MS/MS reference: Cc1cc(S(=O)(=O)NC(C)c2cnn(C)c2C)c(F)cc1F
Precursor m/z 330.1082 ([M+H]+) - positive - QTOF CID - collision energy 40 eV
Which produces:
- Tall: 190.9981, 123.0925
- Medium: 143.0312, 127.0363, 124.0904, 97.0771
- Short: 155.0422, 82.0660
CCS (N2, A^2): 175.4
